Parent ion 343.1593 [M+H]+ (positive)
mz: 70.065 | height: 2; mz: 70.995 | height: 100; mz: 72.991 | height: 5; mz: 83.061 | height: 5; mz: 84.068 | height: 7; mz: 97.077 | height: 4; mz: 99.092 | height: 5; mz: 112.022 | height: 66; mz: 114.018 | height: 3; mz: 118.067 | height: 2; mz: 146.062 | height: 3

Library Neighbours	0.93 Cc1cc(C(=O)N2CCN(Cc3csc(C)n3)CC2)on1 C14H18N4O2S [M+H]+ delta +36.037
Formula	C18H22N4OS
Smiles	Cc1nc(CN2CCN(CCOc3ccc(C#N)cc3)CC2)cs1
Instrument	Bruker timsTOF Pro 2
Collision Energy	60 eV
Ccs	188.8
